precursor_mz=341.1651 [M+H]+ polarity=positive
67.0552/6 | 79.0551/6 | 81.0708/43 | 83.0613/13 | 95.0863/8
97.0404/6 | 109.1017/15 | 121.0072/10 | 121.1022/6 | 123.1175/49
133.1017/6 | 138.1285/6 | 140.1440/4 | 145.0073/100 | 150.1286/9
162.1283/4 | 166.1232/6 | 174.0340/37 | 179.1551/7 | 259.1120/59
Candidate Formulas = C15H21F5N2O (+1.2 ppm), C15H24N4O3S (+2.7 ppm), C10H25ClN8OS (+5.2 ppm); 46 CHNOPSFCl formulas within 10 ppm
Formula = C15H24N4O3S
Smiles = n1(C)cc(S(=O)(=O)NCC(=O)N2CC(C)(C)C3CCCC32)cn1
Instrument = Bruker timsTOF Pro 2
Collision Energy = 40 eV
Ccs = 181.8
